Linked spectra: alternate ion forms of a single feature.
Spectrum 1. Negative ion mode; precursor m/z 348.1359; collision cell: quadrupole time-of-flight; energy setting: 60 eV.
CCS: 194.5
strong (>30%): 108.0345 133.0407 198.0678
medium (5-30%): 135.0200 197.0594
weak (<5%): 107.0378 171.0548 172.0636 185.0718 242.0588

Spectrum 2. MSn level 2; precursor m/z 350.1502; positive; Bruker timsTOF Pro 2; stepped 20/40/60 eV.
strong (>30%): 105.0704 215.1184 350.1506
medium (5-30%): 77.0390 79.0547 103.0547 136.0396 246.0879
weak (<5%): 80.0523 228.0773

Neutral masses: 349.1432 from 348.1359 as [M-H]-; 349.1429 from 350.1502 as [M+H]+.
formula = C20H19N3O3
fragments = from the [M-H]- precursor, 242.0588 C12H8N3O3-; 198.0678 C11H8N3O-; 135.0200 C6H3N2O2-; 133.0407 C7H5N2O-; 108.0345 C5H4N2O-
smiles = O=C(Nc1cccn(Cc2ccc(C)cc2)c1=O)c1c[nH]c(C)cc1=O
